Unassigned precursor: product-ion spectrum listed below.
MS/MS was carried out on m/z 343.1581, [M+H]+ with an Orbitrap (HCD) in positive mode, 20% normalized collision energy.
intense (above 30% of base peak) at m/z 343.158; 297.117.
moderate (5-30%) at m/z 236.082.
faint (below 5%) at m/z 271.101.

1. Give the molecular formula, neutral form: C18H22N4OS
2. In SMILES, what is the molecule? c12c(SCCOCC)nnc(C)c1cnn2-c1ccc(C)c(C)c1
